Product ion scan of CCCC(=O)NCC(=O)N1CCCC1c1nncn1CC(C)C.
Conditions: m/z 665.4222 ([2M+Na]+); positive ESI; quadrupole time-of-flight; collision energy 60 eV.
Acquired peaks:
mass=178.0981 int=97
mass=217.1418 int=31
mass=236.1418 int=40
mass=344.2058 int=1000
Collision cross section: 253.0
